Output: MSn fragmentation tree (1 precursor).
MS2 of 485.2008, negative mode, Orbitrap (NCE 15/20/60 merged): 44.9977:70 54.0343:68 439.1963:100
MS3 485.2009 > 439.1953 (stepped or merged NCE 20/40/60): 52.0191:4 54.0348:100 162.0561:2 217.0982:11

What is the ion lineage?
C22H28F3N4O5- -(CH2O2)-> C21H26F3N4O3-
Note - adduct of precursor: [M+HCOO]-. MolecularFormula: C21H27F3N4O3. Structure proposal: COc1ccc(OC)c(-c2cc(C(=O)NCC3CCN(CC(F)(F)F)CC3)n(C)n2)c1.
